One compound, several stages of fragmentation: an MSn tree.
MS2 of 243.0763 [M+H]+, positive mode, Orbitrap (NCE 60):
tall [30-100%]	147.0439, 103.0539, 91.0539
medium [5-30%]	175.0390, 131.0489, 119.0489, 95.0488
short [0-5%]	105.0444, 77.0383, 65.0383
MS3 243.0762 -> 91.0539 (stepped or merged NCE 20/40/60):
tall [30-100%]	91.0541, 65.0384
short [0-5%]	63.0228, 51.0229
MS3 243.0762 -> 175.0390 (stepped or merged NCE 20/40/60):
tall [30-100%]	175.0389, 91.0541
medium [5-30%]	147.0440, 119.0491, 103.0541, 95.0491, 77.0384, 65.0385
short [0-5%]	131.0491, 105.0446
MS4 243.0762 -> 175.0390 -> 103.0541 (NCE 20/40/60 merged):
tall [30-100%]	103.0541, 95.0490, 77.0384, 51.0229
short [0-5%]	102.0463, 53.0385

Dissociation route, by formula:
C13H11N2O3+ -(C6H4N2O3)-> C7H7+
C13H11N2O3+ -(C3H4N2)-> C10H7O3+ -(C2O3)-> C8H7+
Determine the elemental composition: C13H10N2O3. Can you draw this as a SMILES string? O=C(O)c1oc2ccccc2c1Cn1cccn1.
